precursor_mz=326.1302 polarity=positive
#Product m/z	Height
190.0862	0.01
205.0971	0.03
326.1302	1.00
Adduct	[M+H]+
Formula	C18H16FN3O2
Class	Phenol ethers / Anisoles
Smiles	N(c1cccc(F)c1)c1n[nH]c2c1Cc1cc(OC)c(OC)cc1-2
Instrument	Orbitrap ID-X
Collision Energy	NCE 20%
